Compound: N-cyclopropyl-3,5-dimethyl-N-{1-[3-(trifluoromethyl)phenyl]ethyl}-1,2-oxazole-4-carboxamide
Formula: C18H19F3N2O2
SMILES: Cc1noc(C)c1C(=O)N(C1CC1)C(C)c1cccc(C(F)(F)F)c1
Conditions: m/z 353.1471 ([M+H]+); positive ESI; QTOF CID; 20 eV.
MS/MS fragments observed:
HIGH (30-100%): [124.0400; 173.0579; 181.0979]
MID (5-30%): [82.0293]
LOW (0-5%): [125.0346; 153.0520; 353.1472]
